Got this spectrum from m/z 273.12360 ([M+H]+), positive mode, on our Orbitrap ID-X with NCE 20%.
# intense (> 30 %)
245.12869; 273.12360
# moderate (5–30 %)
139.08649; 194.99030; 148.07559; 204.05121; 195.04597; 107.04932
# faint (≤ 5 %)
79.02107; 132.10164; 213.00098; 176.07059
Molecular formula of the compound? C15H16N2O3
Write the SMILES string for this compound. CN1C(=O)C2CCCN2C(=O)C1=Cc1ccc(O)cc1
So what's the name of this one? (3Z,8aS)-3-[(4-hydroxyphenyl)methylidene]-2-methyl-6,7,8,8a-tetrahydropyrrolo[1,2-a]pyrazine-1,4-dione
